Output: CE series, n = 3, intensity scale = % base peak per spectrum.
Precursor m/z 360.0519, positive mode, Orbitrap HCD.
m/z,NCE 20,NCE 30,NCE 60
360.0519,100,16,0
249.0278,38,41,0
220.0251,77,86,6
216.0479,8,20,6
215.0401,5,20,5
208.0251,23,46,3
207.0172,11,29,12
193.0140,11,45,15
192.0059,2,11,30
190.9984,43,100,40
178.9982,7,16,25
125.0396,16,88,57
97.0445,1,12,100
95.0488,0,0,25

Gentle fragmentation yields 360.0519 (C18H15FNO2S2+) as the main ion, while stronger fragmentation makes 97.0445 (C6H6F+) the main ion.
What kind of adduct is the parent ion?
[M+H-H2O]+
What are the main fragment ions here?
249.0278 C12H11NOS2+; 220.0251 C11H10NS2+; 208.0251 C10H10NS2+; 207.0172 C10H9NS2+; 193.0140 C10H9S2+; 192.0059 C10H8S2+; 190.9984 C10H7S2+; 178.9982 C9H7S2+
Predicted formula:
C18H16FNO3S2
Elucidated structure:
O=C(COc1ccccc1F)NCC(O)c1ccc(-c2cccs2)s1
